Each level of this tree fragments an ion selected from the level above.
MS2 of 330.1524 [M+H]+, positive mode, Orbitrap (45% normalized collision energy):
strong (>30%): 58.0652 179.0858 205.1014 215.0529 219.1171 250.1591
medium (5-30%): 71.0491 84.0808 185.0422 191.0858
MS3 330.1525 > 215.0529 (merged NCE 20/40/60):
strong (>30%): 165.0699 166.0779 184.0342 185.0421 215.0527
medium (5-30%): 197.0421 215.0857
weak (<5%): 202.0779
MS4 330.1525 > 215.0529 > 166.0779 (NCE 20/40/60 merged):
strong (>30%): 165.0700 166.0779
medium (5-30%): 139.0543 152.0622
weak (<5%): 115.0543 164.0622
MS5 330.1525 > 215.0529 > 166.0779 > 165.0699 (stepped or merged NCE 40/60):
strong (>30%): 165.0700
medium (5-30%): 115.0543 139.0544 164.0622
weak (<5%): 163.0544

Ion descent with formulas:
C19H24NO2S+ -(C6H13NO)-> C13H11OS+ -(HOS)-> C13H10+ -(H)-> C13H9+
{"formula": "C19H23NO2S", "smiles": "c1ccc2c(c1)-c1ccccc1CS(=O)(=O)C2CCCN(C)C"}
